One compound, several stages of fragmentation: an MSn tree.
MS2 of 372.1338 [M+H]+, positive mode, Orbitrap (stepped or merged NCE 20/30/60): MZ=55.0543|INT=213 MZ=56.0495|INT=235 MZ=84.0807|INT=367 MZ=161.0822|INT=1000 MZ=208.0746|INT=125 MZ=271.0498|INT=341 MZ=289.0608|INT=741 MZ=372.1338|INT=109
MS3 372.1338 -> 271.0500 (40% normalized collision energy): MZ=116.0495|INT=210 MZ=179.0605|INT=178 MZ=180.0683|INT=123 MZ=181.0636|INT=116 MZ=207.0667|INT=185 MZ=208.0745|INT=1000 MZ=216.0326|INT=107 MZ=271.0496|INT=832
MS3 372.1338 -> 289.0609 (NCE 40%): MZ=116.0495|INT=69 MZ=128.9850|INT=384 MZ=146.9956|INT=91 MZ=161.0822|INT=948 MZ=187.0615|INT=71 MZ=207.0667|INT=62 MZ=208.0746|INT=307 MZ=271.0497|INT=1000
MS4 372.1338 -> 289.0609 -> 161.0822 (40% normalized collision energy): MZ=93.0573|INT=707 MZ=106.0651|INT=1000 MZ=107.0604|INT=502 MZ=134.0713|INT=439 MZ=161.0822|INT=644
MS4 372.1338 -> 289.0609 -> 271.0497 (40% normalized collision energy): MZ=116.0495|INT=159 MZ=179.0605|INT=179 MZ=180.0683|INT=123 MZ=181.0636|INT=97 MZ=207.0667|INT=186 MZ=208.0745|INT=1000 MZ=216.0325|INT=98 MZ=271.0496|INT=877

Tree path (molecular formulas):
C17H19ClN7O+ -(C5H11NO)-> C12H8ClN6+
C17H19ClN7O+ -(C5H9N)-> C12H10ClN6O+ -(C4HClN2O)-> C8H9N4+
C17H19ClN7O+ -(C5H9N)-> C12H10ClN6O+ -(H2O)-> C12H8ClN6+
1. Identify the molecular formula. C17H18ClN7O
2. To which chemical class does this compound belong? Carboxylic acids and derivatives / Carboxylic acid derivatives
3. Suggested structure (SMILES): O=C(Nc1cn[nH]c1-c1ccccn1)c1nn(C2CCNCC2)cc1Cl
